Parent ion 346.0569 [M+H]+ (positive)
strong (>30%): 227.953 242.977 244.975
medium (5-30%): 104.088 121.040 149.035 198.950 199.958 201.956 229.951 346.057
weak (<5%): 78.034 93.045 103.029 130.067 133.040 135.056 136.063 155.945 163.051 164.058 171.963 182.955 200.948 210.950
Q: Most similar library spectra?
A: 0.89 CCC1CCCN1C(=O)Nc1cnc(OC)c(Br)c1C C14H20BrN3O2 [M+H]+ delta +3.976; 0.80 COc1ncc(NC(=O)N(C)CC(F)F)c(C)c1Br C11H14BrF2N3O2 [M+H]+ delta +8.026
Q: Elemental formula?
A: C13H17BrFN3O2
Q: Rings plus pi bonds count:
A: 6
Q: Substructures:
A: methoxy; urea; pyridine; pyrrolidine; aryl bromide
Q: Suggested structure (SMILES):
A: COc1ncc(NC(=O)N2CCC(CF)C2)c(C)c1Br
Q: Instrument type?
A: Bruker timsTOF Pro 2
Q: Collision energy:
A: 20/40/60 eV combined
Q: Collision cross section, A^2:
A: 172.5
